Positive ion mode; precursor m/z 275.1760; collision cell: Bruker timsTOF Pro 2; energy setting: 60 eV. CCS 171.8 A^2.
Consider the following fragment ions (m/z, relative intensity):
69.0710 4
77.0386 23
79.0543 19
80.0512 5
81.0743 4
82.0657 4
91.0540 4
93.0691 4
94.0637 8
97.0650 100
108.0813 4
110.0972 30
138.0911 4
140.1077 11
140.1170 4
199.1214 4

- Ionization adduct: [M+H]+
- Elemental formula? C16H22N2O2
- Formula, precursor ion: C16H23N2O2+
- Motif-indicating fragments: 77.0386 = phenyl
- Structural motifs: amide; tertiary amine; benzene ring; pyrrolidine
- Structure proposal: Cc1cccc(NC(=O)CN2CCC3(CCOC3)C2)c1
- Name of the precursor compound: N-(3-methylphenyl)-2-{2-oxa-7-azaspiro[4.4]nonan-7-yl}acetamide
